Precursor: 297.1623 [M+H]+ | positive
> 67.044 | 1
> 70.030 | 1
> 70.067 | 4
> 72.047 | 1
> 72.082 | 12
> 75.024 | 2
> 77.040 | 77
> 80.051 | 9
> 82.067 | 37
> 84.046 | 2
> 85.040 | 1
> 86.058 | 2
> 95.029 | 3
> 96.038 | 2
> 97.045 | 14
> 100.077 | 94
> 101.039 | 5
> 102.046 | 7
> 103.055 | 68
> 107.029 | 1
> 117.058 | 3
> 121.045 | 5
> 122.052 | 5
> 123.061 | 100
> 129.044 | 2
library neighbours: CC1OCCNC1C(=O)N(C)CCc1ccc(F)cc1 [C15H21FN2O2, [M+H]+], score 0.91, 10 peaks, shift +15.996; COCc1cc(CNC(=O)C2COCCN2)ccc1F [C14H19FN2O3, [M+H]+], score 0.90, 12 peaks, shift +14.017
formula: C15H21FN2O3
precursor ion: C15H22FN2O3+
fragments: 123.061 C8H8F+, 103.055 C8H7+, 100.077 C5H10NO+
smiles: COCc1cc(CNC(=O)C2NCCOC2C)ccc1F
name: (2R,3S)-N-{[4-fluoro-3-(methoxymethyl)phenyl]methyl}-2-methylmorpholine-3-carboxamide
instrument: Bruker timsTOF Pro 2
collision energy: 60 eV
